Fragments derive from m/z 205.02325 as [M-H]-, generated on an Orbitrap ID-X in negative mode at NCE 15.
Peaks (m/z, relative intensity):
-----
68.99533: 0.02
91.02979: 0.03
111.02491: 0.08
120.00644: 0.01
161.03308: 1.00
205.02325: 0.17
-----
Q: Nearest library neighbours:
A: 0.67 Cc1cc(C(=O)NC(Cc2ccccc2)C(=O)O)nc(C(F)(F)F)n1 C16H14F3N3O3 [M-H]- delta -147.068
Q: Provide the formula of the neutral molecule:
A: C7H5F3N2O2
Q: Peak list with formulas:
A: 161.03308 C6H4F3N2-, 91.02979 C5H3N2-
Q: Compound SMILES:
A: Cc1cc(C(=O)O)nc(C(F)(F)F)n1
